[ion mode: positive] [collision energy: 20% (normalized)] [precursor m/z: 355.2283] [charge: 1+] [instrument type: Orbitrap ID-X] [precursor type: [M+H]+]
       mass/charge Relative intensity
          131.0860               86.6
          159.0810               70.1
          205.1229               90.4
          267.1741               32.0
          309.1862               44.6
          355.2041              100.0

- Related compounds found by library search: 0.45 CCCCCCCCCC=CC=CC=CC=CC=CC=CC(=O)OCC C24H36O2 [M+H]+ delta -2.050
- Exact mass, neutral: 354.2195
- Which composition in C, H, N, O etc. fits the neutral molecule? C23H30O3
- Main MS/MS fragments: 309.1862 C21H25O2+; 267.1741 C19H23O+; 205.1229 C13H17O2+; 159.0810 C11H11O+; 131.0860 C10H11+
